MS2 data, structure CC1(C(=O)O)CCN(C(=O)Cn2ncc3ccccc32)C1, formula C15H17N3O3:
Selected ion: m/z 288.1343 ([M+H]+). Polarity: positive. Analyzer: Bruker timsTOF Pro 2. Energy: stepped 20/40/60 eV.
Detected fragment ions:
DOMINANT, > 30 %: [131.0612 [C8H7N2+]	288.1351 [C15H18N3O3+]]
INTERMEDIATE, 5–30 %: [77.0395 [C6H5+]	103.0553	104.0508 [C7H6N+]	142.0870 [C7H12NO2+]	242.1296 [C14H16N3O+]]
MINOR, ≤ 5 %: [84.0818 [C5H10N+]	112.0763 [C6H10NO+]]
